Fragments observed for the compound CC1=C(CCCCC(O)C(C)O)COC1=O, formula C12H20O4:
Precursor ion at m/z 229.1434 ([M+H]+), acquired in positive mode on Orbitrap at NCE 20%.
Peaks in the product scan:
+++ over 30%:
81.070 [C6H9+]	93.070 [C7H9+]	95.085 [C7H11+]	107.085 [C8H11+]	139.075 [C8H11O2+]	147.117 [C11H15+]	151.075 [C9H11O2+]	165.128 [C11H17O+]	169.086 [C9H13O3+]	175.112 [C12H15O+]	211.133 [C12H19O3+]
++ 5 to 30%:
45.033 [C2H5O+]	57.033 [C3H5O+]	109.101 [C8H13+]	119.085 [C9H11+]	121.101 [C9H13+]	123.080 [C8H11O+]	167.107 [C10H15O2+]	193.122 [C12H17O2+]
